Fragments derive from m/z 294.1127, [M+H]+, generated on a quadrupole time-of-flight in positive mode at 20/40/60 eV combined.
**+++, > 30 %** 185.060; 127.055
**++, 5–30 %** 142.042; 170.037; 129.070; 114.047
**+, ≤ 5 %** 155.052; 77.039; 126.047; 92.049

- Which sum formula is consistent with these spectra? C18H15NO3
- Best-matching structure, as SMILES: COc1cc2ccccc2cc1C(=O)OCc1ccccn1
